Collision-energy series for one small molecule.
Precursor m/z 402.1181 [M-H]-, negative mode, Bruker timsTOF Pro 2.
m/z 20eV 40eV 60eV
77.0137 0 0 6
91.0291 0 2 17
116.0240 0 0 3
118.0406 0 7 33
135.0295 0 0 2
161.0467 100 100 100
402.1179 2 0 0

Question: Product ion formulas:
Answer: 161.0467 C7H5N4O-; 118.0406 C6H4N3-
Question: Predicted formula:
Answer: C19H16F3N5O2
Question: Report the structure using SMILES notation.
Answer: O=C(N)c1cnn2c(C(=O)NC3(c4cccc(C(F)(F)F)c4)CCC3)ccnc12
